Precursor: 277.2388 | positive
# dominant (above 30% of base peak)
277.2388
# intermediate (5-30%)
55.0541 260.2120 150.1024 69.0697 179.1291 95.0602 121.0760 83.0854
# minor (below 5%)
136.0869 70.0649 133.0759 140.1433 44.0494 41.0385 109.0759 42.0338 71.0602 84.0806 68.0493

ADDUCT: [M+H]+
NEUTRAL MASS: 276.2314
FORMULA: C16H28N4
FRAGMENTS: 260.2120 C16H26N3+; 179.1291 C9H15N4+; 150.1024 C8H12N3+; 69.0697 C5H9+; 55.0541 C4H7+
NEUTRAL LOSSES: H3N (ammonia) to 260.2120
RDBE: 5
SMILES: Cn1cc(C2CN(CCC(C)(C)C3CC3)CC2N)cn1
INSTRUMENT: Orbitrap ID-X, MSn scans merged into one pseudo-MS2
COLLISION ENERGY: merged NCE 20/40/45/60
